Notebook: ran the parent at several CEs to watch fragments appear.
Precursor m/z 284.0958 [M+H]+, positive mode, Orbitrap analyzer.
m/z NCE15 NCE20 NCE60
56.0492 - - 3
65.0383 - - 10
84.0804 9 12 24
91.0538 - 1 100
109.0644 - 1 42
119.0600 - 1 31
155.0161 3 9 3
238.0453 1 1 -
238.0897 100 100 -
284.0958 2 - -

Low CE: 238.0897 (C12H16NO2S+) most intense. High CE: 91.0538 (C7H7+) most intense.
Provide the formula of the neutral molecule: C13H17NO4S
Which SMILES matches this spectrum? C1CCCC(C(=O)O)N1S(=O)(=O)c1ccc(C)cc1
